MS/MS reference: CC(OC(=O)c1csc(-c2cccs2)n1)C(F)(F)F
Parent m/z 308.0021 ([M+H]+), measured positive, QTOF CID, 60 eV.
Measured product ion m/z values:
above 30% of base peak:
122.006
5-30%:
165.978,134.006,124.002
below 5%:
193.973,138.967,108.999,94.996
